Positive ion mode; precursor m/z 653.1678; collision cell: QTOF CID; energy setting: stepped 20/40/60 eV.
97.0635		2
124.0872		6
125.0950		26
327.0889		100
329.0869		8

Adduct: [2M+H]+
Neutral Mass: 326.0813
Formula: C14H13F3N4S
Precursor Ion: C28H27F6N8S2+
Smiles: CCn1c(C)nnc1CSc1ccc(C#N)c(C(F)(F)F)c1
